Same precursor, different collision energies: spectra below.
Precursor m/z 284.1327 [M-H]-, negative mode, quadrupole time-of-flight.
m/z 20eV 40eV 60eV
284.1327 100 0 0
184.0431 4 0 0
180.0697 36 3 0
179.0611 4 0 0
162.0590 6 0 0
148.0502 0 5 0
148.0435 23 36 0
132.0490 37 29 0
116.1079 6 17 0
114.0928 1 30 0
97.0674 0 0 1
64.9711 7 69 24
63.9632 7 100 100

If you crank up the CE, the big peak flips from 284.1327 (C14H22NO3S-) to 63.9632 (O2S-).
{"fragments": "180.0697 C6H14NO3S-; 148.0435 C5H10NO2S-; 132.0490 C5H10NOS-; 116.1079 C6H14NO-; 114.0928 C6H12NO-; 64.9711 HO2S-; 63.9632 O2S-", "formula": "C14H23NO3S", "smiles": "Cc1ccccc1CS(=O)(=O)NC(CO)CC(C)C"}
